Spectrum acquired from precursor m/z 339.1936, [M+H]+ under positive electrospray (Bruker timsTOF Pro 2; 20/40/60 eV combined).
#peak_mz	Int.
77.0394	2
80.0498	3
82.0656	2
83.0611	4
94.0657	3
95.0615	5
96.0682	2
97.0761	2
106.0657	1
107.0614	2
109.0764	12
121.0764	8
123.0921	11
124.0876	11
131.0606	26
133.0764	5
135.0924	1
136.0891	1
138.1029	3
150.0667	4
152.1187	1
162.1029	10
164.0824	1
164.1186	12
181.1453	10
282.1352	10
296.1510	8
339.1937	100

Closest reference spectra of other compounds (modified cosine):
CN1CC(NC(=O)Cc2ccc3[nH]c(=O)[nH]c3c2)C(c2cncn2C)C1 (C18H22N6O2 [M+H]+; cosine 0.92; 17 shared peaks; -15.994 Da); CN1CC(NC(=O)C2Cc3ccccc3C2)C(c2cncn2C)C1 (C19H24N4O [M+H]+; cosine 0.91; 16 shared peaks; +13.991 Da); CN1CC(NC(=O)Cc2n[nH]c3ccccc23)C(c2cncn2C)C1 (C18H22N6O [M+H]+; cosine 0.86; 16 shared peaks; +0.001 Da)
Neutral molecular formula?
C18H22N6O
Peak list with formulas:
282.1352 C15H16N5O+; 181.1453 C9H17N4+; 164.1186 C9H14N3+; 162.1029 C9H12N3+; 131.0606 C8H7N2+; 124.0876 C6H10N3+; 123.0921 C7H11N2+; 109.0764 C6H9N2+
Inferred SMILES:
CN1CC(NC(=O)Cc2ccc3[nH]ncc3c2)C(c2cncn2C)C1
What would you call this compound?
2-(1H-indazol-5-yl)-N-[(3S,4R)-1-methyl-4-(1-methyl-1H-imidazol-5-yl)pyrrolidin-3-yl]acetamide
